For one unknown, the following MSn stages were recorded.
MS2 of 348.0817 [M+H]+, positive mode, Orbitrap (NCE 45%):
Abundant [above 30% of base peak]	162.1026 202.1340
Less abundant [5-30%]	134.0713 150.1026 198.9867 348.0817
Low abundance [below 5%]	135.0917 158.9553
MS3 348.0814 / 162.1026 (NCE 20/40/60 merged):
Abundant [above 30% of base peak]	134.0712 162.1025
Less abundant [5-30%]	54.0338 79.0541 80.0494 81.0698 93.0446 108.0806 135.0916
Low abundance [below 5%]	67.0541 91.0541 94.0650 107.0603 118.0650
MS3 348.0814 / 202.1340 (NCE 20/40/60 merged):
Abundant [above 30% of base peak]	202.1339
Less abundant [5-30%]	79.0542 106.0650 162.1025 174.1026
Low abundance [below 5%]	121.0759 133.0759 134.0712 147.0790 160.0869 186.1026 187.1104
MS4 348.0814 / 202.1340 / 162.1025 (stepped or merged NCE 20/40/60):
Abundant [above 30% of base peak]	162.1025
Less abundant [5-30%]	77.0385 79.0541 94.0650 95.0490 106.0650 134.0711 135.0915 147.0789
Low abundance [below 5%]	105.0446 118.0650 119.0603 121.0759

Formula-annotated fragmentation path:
C15H19BrN5+, minus C6H7BrN2 gives C9H12N3+
C15H19BrN5+, minus C3H3BrN2 gives C12H16N3+, minus C3H4 gives C9H12N3+
From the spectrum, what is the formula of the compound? C15H18BrN5. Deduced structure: Brc1cnn(CC2CN(c3ncnc4c3CCCC4)C2)c1.
